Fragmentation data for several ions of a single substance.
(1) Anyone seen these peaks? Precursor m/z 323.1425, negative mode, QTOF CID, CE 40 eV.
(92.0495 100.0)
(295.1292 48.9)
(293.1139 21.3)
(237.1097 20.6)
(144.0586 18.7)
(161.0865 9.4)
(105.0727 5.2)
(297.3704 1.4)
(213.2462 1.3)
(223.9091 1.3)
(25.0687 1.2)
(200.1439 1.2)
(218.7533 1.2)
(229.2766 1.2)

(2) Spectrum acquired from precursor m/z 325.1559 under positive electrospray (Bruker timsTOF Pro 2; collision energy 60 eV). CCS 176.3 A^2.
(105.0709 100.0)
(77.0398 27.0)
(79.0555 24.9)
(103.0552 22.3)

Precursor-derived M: 324.1498 from 323.1425 as [M-H]-; 324.1486 from 325.1559 as [M+H]+.
FORMULA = C19H20N2O3
FRAGMENTS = from the [M+H]+ precursor, 105.0709 C8H9+, 103.0552 C8H7+, 79.0555 C6H7+, 77.0398 C6H5+
SMILES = Cc1cccc(CN(Cc2ccccn2)C(=O)C2CC2C(=O)O)c1
